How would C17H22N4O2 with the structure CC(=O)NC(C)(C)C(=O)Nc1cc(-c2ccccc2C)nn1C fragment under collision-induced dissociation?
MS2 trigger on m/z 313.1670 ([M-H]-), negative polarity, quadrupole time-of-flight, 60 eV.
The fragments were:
140.0504 = 3 C10H6N-; 142.0658 = 5 C10H8N-; 171.0804 = 100; 182.0727 = 8 C11H8N3-; 184.0884 = 36 C11H10N3-; 186.1028 = 25 C11H12N3-; 196.0881 = 2 C12H10N3-; 198.0680 = 8 C11H8N3O-
CCS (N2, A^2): 197.3
